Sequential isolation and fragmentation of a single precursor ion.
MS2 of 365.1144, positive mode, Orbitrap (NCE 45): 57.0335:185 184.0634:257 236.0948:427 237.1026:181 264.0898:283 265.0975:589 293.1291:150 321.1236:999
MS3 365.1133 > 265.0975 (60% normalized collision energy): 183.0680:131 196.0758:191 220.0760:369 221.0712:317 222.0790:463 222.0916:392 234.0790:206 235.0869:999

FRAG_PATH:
C20H17N2O5+ -(C4H4O3)-> C16H13N2O2+
Selected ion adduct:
[M+H]+
Which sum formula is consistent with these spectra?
C20H16N2O5
Class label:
Alkaloids and derivatives > Camptothecins
Which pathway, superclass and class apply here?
Alkaloids / Tryptophan alkaloids / Pyrroloquinoline alkaloids
Enter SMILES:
C1(=O)OCc2c(cc3n(c2=O)Cc2cc4cc(O)ccc4nc2-3)C1(O)CC
Q: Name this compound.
10-Hydroxycamptothecin
